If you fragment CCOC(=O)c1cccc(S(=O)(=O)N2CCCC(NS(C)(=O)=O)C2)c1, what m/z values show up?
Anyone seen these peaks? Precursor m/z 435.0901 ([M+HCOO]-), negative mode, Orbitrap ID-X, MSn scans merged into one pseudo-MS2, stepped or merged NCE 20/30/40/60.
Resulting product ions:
**Low (≤ 5 %)** 120.0216 [C7H4O2-] 141.0006
**Mid (5–30 %)** 63.9620 [O2S-] 78.9730 [HNO2S-] 78.9855 [CH3O2S-] 213.0223 [C9H9O4S-] 228.0332 [C9H10NO4S-]
**High (> 30 %)** 93.9964 [CH4NO2S-] 121.0293 [C7H5O2-] 389.0847 [C15H21N2O6S2-]
